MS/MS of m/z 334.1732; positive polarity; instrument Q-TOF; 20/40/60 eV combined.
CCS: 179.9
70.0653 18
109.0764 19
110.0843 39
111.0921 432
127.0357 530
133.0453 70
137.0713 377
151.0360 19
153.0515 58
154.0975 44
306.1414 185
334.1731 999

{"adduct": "[M+H]+", "neutral_mass": "333.1653", "candidate_formulas": "C18H21F2N3O (+2.0 ppm), C10H20FN9O3 (-4.2 ppm), C12H23F4N3O3 (-4.9 ppm), C12H24ClN7O2 (-6.2 ppm), C8H25ClFN9S (+9.9 ppm); 33 CHNOPSFCl formulas within 10 ppm", "formula": "C18H21F2N3O", "smiles": "Cc1nn(C)c(C)c1C(=O)NCC1(c2c(F)cccc2F)CCC1"}
